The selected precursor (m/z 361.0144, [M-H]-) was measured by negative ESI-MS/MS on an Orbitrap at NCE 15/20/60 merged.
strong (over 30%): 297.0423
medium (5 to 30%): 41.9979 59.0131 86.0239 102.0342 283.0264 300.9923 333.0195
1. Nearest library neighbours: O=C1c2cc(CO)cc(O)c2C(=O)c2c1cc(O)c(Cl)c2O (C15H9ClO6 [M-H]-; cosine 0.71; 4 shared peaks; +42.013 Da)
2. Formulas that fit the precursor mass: C12H10F3N4O2PS (+0.7 ppm), C10H9Cl2FN8O2 (+2.0 ppm), C17H12Cl2N2O3 (-2.3 ppm), C9H12ClN8O2PS (-3.7 ppm); 89 CHNOPSFCl formulas within 5 ppm
3. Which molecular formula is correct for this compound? C17H12Cl2N2O3
4. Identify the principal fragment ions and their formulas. 297.0423 C16H10ClN2O2-, 86.0239 C3H4NO2-, 59.0131 C2H3O2-
5. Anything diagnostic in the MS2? 59.0131 = acetate or sugar cross-ring ion, 41.9979 = cyanate
6. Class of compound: Benzodiazepines / 1,4-benzodiazepines
7. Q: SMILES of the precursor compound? CC(=O)OC1N=C(c2ccccc2Cl)c2cc(Cl)ccc2NC1=O
8. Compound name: Lorazepam acetate
